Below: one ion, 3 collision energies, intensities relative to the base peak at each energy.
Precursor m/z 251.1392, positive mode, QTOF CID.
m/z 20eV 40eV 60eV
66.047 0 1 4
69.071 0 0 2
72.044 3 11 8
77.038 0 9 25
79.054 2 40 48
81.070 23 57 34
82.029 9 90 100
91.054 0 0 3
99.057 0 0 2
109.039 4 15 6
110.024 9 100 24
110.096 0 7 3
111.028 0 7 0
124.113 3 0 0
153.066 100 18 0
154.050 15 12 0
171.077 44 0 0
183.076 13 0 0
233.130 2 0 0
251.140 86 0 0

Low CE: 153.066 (C7H9N2O2+) most intense. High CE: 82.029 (C4H4NO+) most intense.
Precursor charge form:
[M+H]+
Write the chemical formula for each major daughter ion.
183.076 C8H11N2O3+; 171.077 C7H11N2O3+; 154.050 C7H8NO3+; 153.066 C7H9N2O2+; 110.024 C5H4NO2+; 109.039 C5H5N2O+; 82.029 C4H4NO+; 81.070 C6H9+
What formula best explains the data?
C13H18N2O3
Can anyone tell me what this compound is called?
4-(3-methyl-1,2-oxazole-5-carbonyl)-octahydro-2H-1,4-benzoxazine
Enter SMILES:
Cc1cc(C(=O)N2CCOC3CCCCC32)on1
